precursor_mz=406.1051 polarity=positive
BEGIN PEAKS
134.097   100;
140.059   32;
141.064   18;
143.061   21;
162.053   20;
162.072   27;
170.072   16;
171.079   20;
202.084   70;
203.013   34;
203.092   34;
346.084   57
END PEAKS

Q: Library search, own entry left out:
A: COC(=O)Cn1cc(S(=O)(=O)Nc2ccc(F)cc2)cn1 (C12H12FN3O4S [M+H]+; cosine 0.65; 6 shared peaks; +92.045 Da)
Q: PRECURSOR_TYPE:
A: [M+H]+
Q: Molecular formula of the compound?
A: C16H18F3N3O4S
Q: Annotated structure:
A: COC(=O)Cn1cc(S(=O)(=O)Nc2ccc(C(C)(C)C(F)(F)F)cc2)cn1
Q: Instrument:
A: Bruker timsTOF Pro 2
Q: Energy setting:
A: 40 eV
Q: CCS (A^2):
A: 185.2
